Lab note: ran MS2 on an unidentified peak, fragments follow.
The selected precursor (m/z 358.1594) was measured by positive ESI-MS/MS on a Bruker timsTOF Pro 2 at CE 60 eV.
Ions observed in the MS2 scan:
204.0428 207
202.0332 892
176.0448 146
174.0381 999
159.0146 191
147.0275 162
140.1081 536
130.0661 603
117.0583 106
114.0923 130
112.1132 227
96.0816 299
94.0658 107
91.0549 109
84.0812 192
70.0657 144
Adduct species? [M+H]+
Proposed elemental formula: C19H23N3O2S
Which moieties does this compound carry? amide, tertiary amine, benzene ring, morpholine, pyrrolidine, thiazole
Assigned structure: Cc1ccc(-c2nc(C(=O)NCC3CN4CCCC4CO3)cs2)cc1
